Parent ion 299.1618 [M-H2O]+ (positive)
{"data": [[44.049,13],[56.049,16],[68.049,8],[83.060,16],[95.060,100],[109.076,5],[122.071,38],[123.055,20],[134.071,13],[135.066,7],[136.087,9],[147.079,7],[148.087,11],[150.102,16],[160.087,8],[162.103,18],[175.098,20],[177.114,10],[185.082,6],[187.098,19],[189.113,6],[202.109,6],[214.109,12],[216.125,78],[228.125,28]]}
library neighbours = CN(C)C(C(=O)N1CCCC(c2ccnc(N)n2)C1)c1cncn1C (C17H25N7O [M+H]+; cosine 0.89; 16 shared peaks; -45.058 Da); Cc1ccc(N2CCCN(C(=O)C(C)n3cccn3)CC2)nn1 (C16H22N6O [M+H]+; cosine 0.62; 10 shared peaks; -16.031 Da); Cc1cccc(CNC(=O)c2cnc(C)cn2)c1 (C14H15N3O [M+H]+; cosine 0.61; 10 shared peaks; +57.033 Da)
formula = C17H23N3O3
fragments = 228.125 C14H16N2O+, 216.125 C13H16N2O+, 187.098 C12H13NO+, 175.098 C11H13NO+, 123.055 C6H7N2O+, 122.071 C6H8N3+, 95.060 C5H7N2+, 83.060 C4H7N2+
smiles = N1(C2CC2)CC(NC(=O)NCc2cc(C)cc(OC)c2)CC1=O
instrument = Orbitrap ID-X
collision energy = 60% (normalized)
